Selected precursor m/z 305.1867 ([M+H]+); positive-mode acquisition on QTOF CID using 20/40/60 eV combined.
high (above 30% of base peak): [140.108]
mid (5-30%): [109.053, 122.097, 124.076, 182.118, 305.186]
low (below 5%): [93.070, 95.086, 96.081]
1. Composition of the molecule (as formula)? C17H24N2O3
2. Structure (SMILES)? COc1ccccc1NC(=O)CCC1CCN(C(C)=O)CC1
